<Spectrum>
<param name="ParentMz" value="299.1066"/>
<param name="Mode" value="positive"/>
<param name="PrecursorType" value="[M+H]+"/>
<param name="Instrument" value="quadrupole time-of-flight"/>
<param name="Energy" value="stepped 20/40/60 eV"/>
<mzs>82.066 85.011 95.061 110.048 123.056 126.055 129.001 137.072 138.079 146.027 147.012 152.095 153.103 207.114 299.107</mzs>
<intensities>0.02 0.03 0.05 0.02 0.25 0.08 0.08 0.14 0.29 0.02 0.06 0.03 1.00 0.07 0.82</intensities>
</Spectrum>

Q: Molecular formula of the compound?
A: C13H18N2O4S
Q: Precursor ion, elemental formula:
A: C13H19N2O4S+
Q: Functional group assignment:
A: amide, sulfone, methoxy, pyridine
Q: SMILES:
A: CCN(C(=O)C1CCS(=O)(=O)C1)c1ccc(OC)nc1
